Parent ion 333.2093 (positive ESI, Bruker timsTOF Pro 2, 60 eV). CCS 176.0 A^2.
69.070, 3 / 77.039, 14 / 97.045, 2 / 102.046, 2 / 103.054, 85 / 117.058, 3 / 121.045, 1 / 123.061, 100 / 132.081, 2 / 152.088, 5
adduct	[M+H]+
neutral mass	332.2012
formula	C18H25FN4O
smiles	c1(CCN(Cc2nc(N(C)C)no2)C2CCCC2)cccc(F)c1
